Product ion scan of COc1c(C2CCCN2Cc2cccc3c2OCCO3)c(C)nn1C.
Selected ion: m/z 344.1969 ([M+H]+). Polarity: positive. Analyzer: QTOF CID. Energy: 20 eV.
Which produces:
peaks = [(149.060, 652, "C9H9O2+"), (179.118, 169, "C10H15N2O+"), (275.139, 30), (312.171, 203, "C18H22N3O2+"), (344.197, 999, "C19H26N3O3+")]
Ion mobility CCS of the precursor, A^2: 175.4
